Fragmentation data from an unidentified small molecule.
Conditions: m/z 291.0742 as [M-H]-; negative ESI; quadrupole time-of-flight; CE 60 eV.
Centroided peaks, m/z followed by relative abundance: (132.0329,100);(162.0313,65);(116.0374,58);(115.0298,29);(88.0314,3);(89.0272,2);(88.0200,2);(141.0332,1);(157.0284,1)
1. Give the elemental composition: C12H12N4O5
2. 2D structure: CC(CC(=O)O)NC(=O)c1n[nH]c2ccc([N+](=O)[O-])cc12
